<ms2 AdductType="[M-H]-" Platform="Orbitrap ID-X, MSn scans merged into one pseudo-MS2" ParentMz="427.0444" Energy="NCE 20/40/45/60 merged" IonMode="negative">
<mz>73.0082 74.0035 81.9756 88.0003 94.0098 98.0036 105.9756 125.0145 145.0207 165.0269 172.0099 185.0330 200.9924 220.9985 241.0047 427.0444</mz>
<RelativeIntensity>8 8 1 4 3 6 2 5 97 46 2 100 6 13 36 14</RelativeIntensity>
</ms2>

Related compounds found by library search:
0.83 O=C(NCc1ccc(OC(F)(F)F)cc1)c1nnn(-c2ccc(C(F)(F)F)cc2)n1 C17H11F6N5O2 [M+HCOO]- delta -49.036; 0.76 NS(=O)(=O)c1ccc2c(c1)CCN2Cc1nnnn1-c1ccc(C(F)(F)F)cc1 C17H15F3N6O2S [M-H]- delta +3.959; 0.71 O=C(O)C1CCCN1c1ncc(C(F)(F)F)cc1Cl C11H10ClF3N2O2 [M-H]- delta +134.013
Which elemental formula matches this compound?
C18H10F6N4S
Groups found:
aniline nitrogen; benzene ring; pyridine; imidazole; thiazole; trifluoromethyl
SMILES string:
FC(F)(F)c1ccc(Nc2nc(-c3c(C(F)(F)F)nc4ccccn34)cs2)cc1
Which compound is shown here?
Antitumor Compound 1
